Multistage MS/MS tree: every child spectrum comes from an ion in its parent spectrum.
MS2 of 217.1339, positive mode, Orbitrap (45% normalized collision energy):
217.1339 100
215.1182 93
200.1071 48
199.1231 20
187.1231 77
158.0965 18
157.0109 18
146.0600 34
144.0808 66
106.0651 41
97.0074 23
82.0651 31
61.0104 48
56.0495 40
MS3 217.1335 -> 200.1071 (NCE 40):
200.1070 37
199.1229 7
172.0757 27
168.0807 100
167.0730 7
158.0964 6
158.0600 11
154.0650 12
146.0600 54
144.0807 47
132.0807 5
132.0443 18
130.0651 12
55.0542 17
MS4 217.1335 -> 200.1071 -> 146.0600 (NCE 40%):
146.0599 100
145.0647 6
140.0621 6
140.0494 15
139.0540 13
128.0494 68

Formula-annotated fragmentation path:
C13H17N2O+ -(H3N)-> C13H14NO+ -(C4H6)-> C9H8NO+
1. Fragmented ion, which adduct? [M+H]+
2. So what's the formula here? C13H16N2O
3. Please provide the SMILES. O=C1Nc2ccccc2CC12CCNCC2
